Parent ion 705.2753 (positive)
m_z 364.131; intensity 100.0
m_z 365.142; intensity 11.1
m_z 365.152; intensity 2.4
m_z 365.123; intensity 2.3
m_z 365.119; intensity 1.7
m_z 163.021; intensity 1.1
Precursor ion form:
[2M+Na]+
Formula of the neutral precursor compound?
C20H20FNO3
Instrument:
Bruker timsTOF Pro 2
Which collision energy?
60 eV
Collision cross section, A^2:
265.9
